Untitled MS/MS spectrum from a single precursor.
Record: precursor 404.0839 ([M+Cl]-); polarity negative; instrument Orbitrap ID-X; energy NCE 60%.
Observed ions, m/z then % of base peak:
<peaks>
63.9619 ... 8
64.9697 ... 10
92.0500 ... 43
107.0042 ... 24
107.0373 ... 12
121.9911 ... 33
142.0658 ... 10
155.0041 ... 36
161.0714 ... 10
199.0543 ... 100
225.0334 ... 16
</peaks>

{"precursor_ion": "C19H19ClN3O3S-", "formula": "C19H19N3O3S", "rdbe": "12", "groups": "sulfonamide, urea, benzene ring", "smiles": "CCNS(=O)(=O)c1ccc(NC(=O)Nc2cccc3ccccc23)cc1", "name": "N-ethyl-4-[(naphthalen-1-ylcarbamoyl)amino]benzenesulfonamide"}
